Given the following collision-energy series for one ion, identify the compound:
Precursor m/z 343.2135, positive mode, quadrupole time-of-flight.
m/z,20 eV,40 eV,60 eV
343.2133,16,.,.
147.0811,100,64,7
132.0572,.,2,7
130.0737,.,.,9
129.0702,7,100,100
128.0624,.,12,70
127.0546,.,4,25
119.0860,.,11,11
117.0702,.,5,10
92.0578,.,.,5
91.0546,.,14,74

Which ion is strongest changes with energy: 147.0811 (C10H11O+) at the low end, 129.0702 (C10H9+) at the high end.
Which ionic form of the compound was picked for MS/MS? [M+H]+
Which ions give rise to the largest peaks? 147.0811 C10H11O+; 129.0702 C10H9+; 128.0624 C10H8+; 127.0546 C10H7+; 119.0860 C9H11+; 117.0702 C9H9+; 91.0546 C7H7+
Molecular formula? C19H26N4O2
Annotation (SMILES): CCCc1ccccc1C(=O)N1CCC(c2n[nH]c(=O)n2CC)CC1
Best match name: 4-ethyl-3-[1-(2-propylbenzoyl)piperidin-4-yl]-4,5-dihydro-1H-1,2,4-triazol-5-one
